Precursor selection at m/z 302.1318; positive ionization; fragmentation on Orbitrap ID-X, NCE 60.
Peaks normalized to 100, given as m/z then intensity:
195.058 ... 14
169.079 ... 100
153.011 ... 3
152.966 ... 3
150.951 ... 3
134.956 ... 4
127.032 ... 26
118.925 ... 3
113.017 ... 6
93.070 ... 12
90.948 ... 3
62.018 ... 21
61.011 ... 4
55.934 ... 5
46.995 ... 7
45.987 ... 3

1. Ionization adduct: [M+H]+
2. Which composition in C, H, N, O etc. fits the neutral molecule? C16H19N3OS
3. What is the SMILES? Cc1ccc(NC(=O)Nc2nc3c(s2)CC(C)CC3)cc1
